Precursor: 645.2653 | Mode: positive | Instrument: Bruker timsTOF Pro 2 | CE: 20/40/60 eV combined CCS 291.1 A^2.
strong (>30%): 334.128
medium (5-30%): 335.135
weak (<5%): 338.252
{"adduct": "[2M+Na]+", "neutral_mass": "311.1382", "formula": "C16H17N5O2"}
